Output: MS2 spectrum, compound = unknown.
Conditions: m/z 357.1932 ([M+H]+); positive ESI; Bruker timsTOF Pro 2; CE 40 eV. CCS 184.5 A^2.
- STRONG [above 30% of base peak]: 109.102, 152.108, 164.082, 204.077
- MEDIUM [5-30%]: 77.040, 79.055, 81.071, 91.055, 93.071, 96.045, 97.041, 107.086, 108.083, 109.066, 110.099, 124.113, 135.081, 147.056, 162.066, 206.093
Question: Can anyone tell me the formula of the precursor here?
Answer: C19H25N4O3+
Question: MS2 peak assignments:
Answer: 204.077 C10H10N3O2+, 152.108 C9H14NO+, 109.102 C8H13+
Question: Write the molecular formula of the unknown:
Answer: C19H24N4O3
Question: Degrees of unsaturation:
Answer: 10
Question: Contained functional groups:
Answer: amide, secondary amine, benzene ring, piperidine, pyrrolidine
Question: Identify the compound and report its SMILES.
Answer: Cc1nc(COc2ccc(NC(=O)CC3CC4CCC(C3)N4)cc2)no1
